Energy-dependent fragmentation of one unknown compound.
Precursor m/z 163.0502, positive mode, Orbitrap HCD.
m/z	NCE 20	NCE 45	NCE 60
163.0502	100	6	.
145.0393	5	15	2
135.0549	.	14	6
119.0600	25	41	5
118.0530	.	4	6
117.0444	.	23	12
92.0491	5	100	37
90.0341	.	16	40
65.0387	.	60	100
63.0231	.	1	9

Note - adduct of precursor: [M+H]+. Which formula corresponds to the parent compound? C8H6N2O2. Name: 1H-Indazole-4-carboxylic Acid. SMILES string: O=C(O)c1cccc2[nH]ncc12.
